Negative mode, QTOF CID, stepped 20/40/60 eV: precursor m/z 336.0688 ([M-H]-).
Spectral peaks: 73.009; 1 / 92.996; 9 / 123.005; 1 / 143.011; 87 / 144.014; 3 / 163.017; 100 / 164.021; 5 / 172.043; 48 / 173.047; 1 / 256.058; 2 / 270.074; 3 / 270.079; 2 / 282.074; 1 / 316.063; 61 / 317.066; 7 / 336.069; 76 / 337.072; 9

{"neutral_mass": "337.0760", "formula": "C14H15F4NO2S", "smiles": "O=C(NCC1(O)CCSCC1)c1cccc(C(F)(F)F)c1F", "name": "2-fluoro-N-[(4-hydroxythian-4-yl)methyl]-3-(trifluoromethyl)benzamide"}
